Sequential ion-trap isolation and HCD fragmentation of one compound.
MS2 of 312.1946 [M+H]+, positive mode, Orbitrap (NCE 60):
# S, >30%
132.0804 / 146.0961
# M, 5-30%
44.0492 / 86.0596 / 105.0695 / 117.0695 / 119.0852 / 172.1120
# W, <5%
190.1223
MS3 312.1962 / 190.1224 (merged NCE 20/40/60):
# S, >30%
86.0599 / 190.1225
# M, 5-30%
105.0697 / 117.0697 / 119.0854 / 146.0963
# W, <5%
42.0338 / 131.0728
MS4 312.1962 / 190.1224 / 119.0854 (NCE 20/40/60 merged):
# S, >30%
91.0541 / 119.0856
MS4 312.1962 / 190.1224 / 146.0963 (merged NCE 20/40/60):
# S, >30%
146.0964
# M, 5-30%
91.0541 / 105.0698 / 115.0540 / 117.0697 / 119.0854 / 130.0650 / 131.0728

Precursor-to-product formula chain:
C20H26NO2+, minus C8H10O gives C12H16NO+, minus C3H5NO gives C9H11+
C20H26NO2+, minus C8H10O gives C12H16NO+, minus C2H4O gives C10H12N+
Q: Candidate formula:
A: C20H25NO2
Q: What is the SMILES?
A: Cc1cccc(C)c1OCC(O)CN1CCc2ccccc2C1
